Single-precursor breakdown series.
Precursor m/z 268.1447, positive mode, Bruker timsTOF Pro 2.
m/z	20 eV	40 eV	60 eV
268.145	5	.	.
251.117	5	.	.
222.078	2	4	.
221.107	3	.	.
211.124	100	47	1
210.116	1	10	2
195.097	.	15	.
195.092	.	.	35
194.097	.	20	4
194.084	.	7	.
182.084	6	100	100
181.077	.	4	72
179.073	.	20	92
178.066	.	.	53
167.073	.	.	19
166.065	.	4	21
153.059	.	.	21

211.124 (C14H15N2+) dominates at low energy and 182.084 (C12H10N2+) at high energy.
- Which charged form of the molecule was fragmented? [M+H]+
- Based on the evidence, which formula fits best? C16H17N3O
- Any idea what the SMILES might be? CCn1c2ccccc2c2cc(NC(=O)CN)ccc21
